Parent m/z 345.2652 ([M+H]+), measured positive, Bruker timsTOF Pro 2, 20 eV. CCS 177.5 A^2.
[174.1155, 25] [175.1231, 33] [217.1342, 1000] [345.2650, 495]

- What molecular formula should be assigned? C20H32N4O
- Can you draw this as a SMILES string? CC(=O)N1CCN(c2ccccc2CNCC2CCCN(C)C2)CC1
- Common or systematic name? 1-{4-[2-({[(1-methylpiperidin-3-yl)methyl]amino}methyl)phenyl]piperazin-1-yl}ethan-1-one
